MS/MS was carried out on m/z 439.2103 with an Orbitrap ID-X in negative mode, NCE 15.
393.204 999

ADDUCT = [M+HCOO]-
FORMULA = C21H26N6O2
SMILES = CCCCOc1ccc(C(=O)NCCNc2cc(-n3ccnc3C)ncn2)cc1
